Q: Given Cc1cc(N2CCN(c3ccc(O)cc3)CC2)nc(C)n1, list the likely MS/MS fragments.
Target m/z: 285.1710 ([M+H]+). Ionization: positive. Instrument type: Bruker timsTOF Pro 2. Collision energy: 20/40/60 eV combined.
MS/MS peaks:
mz           rel_int      Annotation
285.172      100          C16H21N4O+
150.103      22           C8H12N3+
109.076      14           C6H9N2+
123.091      8            C7H11N2+
116.050      4            C8H6N+
152.118      4            C8H14N3+
83.061       4            C4H7N2+
134.061      3            C8H8NO+
106.065      3            C7H8N+
122.084      3            C7H10N2+
120.045      3            C7H6NO+
107.050      3            C7H7O+
77.039       2            C6H5+
